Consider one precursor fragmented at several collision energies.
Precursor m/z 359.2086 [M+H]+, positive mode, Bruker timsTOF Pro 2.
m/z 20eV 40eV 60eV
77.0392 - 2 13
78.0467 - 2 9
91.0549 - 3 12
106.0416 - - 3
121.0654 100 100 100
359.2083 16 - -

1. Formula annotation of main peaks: 121.0654 C8H9O+, 91.0549 C7H7+, 77.0392 C6H5+
2. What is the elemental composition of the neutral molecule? C19H26N4O3
3. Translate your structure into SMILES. COc1ccc(CN2CCCN(c3cncc(OCCO)n3)CC2)cc1
4. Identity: 2-[(6-{4-[(4-methoxyphenyl)methyl]-1,4-diazepan-1-yl}pyrazin-2-yl)oxy]ethan-1-ol
